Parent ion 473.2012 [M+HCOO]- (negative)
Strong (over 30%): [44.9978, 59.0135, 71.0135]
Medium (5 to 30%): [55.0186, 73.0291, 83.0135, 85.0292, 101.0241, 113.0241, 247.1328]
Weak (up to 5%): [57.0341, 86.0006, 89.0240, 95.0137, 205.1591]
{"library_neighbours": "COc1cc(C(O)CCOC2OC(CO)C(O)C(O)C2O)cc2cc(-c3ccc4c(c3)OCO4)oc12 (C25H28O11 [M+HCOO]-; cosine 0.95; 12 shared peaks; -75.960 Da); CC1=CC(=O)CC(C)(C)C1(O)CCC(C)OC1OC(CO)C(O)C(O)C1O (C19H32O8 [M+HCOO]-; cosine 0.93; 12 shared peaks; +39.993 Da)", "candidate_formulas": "C14H28F3N8O2P (+1.2 ppm), C21H32O9 (-3.8 ppm), C19H33N4O3PS (+4.4 ppm), C16H29N8O4P (-4.5 ppm); 63 CHNOPSFCl formulas within 5 ppm", "formula": "C21H32O9", "fragments": "71.0135 C3H3O2-, 59.0135 C2H3O2-, 44.9978 CHO2-", "class": "Terpene lactones", "smiles": "C=C1C(=O)OC2CC(C)=C(C(C)CCCOC3OC(CO)C(O)C(O)C3O)C(O)C12", "instrument": "Orbitrap ID-X", "collision_energy": "NCE 60%"}
